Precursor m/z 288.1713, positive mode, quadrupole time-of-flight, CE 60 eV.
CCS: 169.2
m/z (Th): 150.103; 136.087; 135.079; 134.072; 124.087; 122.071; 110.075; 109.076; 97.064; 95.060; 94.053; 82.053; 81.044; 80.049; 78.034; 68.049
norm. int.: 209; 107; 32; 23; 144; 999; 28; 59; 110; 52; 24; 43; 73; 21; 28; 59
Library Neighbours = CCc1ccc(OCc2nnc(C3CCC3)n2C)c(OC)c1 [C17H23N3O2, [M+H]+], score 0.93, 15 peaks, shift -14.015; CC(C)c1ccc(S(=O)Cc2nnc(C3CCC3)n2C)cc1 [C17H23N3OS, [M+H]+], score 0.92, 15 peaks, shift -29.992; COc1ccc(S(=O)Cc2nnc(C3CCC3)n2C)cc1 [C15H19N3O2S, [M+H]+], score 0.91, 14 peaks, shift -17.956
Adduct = [M+H]+
Neutral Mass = 287.1634
Formula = C16H21N3O2
Rdbe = 8
Smiles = CCOc1ccccc1OCc1nnc(C2CCC2)n1C
Name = 3-cyclobutyl-5-[(2-ethoxyphenoxy)methyl]-4-methyl-4H-1,2,4-triazole
